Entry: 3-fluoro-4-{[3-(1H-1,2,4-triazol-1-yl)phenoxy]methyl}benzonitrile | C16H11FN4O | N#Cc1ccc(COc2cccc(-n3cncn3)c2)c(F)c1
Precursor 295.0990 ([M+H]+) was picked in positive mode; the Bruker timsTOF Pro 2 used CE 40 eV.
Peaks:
79.042 43
92.026 5
105.045 2
106.053 21
132.056 7 C7H6N3+
133.064 100
134.042 8
161.059 94 C8H7N3O+
